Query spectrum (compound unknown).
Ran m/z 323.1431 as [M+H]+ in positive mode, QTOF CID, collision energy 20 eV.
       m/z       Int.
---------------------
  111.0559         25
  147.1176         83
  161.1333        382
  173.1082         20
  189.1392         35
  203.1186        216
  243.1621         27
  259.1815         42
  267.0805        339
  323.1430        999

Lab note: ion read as [M+H]+, so M = 323.1431 - 1.0073 = 322.1358 Da.
formula_candidates=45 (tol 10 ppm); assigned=C16H22N2O3S; error=+2.2 ppm; rdbe=7
Going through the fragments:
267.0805 C12H15N2O3S+, loss of butene (C4H8)
161.1333 C12H17+, loss of C4H6N2O3S
147.1176 C11H15+, loss of C5H8N2O3S
Rough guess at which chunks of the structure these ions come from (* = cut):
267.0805 *c1cc(C)c(S(=O)(=O)Nc2nocc2C)c(C)c1
161.1333 *c1c(C)cc(C(C)(C)C)cc1C
The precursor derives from 4-tert-butyl-2,6-dimethyl-N-(4-methyl-1,2-oxazol-3-yl)benzene-1-sulfonamide (C16H22N2O3S), SMILES Cc1conc1NS(=O)(=O)c1c(C)cc(C(C)(C)C)cc1C.
